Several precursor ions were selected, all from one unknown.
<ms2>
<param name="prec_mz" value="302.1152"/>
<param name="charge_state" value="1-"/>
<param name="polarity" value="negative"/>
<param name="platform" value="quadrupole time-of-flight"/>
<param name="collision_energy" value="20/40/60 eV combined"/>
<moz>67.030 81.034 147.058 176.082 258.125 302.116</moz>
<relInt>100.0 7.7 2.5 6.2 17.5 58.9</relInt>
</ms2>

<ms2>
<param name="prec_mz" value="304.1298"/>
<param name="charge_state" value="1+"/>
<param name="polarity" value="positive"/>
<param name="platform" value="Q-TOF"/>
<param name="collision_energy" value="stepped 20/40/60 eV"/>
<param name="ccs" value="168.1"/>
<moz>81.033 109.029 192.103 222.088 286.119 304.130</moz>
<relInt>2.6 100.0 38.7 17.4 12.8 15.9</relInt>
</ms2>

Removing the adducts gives 303.1225 from 302.1152 as [M-H]-, 303.1225 from 304.1298 as [M+H]+.
{"formula": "C15H17N3O4", "fragments": "from the [M-H]- precursor, 258.125 C14H16N3O2-; 81.034 C5H5O-; 67.030 C3H3N2-", "smiles": "Cc1ccoc1C(=O)N1CCCC(n2cc(C(=O)O)cn2)C1"}
